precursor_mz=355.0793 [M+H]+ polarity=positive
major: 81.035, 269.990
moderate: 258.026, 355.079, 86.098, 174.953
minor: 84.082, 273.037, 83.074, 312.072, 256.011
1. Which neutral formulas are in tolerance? C14H23ClO4S2 (-1.7 ppm), C15H10N6O5 (+2.1 ppm), C15H18N2O4S2 (+3.5 ppm); 134 CHNOPSFCl formulas within 10 ppm
2. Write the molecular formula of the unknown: C15H18N2O4S2
3. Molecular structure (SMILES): O=C(NCc1ccoc1)c1sccc1S(=O)(=O)N1CCCCC1
4. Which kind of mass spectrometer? Bruker timsTOF Pro 2
5. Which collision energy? stepped 20/40/60 eV
6. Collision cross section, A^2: 177.4
